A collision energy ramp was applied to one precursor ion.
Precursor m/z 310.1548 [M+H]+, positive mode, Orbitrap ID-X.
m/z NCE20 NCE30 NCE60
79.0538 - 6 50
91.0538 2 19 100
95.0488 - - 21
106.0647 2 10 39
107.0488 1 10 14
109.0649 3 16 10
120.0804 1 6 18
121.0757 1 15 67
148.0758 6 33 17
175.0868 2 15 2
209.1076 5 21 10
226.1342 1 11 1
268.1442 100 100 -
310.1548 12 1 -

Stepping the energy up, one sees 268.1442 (C16H18N3O+) lose its lead to 91.0538 (C7H7+).
Major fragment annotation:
268.1442 C16H18N3O+; 226.1342 C14H16N3+; 209.1076 C14H13N2+; 148.0758 C9H10NO+; 121.0757 C7H9N2+; 120.0804 C8H10N+; 91.0538 C7H7+; 79.0538 C6H7+
Predicted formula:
C18H19N3O2
Which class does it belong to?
Organoheterocyclic compounds > Azobenzenes
Structure, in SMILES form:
CC(=O)N(C(C)=O)c1ccc(N=Nc2ccccc2C)cc1C
Proper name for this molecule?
Diacetazotol
